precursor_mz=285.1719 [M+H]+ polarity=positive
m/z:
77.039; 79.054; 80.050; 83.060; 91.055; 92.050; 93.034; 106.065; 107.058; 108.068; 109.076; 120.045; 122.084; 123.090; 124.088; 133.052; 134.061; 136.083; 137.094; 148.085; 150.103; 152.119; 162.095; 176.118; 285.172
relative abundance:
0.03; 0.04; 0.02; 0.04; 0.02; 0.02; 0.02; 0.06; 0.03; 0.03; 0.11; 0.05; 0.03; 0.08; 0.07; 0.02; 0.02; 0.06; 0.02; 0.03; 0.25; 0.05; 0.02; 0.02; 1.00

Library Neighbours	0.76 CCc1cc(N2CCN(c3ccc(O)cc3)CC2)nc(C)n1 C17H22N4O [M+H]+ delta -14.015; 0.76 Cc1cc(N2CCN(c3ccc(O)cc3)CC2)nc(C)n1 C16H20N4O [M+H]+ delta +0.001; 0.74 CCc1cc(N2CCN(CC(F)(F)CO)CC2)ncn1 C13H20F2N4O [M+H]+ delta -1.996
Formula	C16H20N4O
Diagnostic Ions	77.039 = phenyl
Smiles	Cc1cc(N2CCN(c3ccccc3O)CC2)nc(C)n1
Instrument	Bruker timsTOF Pro 2
Collision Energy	20/40/60 eV combined
Ccs	173.4
